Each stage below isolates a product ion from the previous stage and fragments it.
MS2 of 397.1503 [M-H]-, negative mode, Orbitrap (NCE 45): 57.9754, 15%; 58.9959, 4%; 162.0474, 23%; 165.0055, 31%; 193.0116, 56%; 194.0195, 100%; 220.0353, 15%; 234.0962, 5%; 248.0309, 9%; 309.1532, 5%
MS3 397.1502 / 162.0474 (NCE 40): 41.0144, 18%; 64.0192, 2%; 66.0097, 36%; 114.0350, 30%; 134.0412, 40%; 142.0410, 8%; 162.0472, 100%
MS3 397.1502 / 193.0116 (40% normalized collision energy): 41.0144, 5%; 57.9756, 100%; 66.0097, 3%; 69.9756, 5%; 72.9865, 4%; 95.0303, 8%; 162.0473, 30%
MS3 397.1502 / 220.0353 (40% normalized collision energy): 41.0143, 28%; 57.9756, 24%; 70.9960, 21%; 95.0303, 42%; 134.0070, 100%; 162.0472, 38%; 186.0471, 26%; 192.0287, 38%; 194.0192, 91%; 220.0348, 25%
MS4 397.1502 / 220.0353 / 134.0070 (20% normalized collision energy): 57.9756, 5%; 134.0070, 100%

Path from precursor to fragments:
C21H22FN4OS-, minus C13H17NOS gives C8H5FN3-
C21H22FN4OS-, minus C11H15NO gives C10H7FN3S-
formula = C21H23FN4OS
smiles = CC(CCc1ccccc1)NC(=O)C(C)Sc1n[nH]c(-c2ccccc2F)n1
